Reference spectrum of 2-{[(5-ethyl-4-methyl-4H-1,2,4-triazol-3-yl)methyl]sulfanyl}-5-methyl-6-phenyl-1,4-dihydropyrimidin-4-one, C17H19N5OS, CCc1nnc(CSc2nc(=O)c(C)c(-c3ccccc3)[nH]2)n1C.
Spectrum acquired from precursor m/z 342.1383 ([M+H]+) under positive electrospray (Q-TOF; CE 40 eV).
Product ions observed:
TALL, >30%: 124.0880 | MEDIUM, 5-30%: 70.0656	156.0596	308.1512	309.1579 | SHORT, <5%: 112.0877	187.0874	231.0591
